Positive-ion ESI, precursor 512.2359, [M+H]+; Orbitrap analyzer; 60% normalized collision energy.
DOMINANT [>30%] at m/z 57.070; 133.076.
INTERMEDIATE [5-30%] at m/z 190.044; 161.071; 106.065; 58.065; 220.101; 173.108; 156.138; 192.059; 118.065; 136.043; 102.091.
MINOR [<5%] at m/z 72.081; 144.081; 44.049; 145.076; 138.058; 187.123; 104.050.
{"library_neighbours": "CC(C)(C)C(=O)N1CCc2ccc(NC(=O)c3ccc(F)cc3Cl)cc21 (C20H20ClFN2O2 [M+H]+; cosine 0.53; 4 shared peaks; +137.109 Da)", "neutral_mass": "511.2287", "formula": "C23H37N5O4S2", "smiles": "CCNCCS(=O)(=O)NCC1(c2ccccc2)SC(NC(=O)C(C)(C)C)=NN1C(=O)C(C)(C)C", "name": "Litronesib"}
